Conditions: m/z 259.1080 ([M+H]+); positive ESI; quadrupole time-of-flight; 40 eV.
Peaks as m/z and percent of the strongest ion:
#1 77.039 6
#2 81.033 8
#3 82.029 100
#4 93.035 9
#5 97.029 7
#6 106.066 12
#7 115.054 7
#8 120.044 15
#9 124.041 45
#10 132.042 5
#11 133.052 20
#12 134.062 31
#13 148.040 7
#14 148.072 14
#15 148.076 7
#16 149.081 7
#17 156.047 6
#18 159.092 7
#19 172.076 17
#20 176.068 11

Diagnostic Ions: 77.039 = phenyl
Formula: C14H14N2O3
Groups: amide; benzene ring
Smiles: Cc1noc(C)c1C(=O)N1CCOc2ccccc21
Name: 4-(3,5-dimethyl-1,2-oxazole-4-carbonyl)-3,4-dihydro-2H-1,4-benzoxazine
